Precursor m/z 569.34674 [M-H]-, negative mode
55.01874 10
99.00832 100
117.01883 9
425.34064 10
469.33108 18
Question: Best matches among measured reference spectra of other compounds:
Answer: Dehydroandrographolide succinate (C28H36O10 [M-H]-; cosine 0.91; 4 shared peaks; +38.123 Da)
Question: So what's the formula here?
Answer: C34H50O7
Question: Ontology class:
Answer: Lipids and lipid-like molecules > Prenol lipids > Triterpenoids
Question: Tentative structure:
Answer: CC1(C(=O)O)CCC2(C)CCC3(C)C(=CC(=O)C4C5(C)CCC(OC(=O)CCC(=O)O)C(C)(C)C5CCC43C)C2C1
Question: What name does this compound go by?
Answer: carbenoxolone
Question: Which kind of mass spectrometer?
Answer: Orbitrap ID-X
Question: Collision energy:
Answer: NCE 60
